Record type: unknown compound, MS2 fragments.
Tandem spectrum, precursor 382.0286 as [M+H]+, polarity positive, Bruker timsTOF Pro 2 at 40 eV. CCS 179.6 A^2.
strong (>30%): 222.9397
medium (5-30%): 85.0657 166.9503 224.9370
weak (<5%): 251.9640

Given [M+H]+, one obtains M = 382.0286 - 1.0073 = 381.0213 Da.
Allowing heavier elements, C16H16BrNO5 fits at +0.4 ppm (RDBE 9).
Reading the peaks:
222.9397 C9H4BrO2+, loss of C7H13NO3
166.9503 C7H4Br+, loss of C9H13NO5
85.0657 C5H9O+, loss of C11H8BrNO4
Likely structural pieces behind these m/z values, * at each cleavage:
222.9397 *C(=O)c1cc2cc(Br)ccc2o1
85.0657 *C1CCOCC1
The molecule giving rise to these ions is O=C(O)CN(C(=O)c1cc2cc(Br)ccc2o1)C1CCOCC1 (C16H16BrNO5).
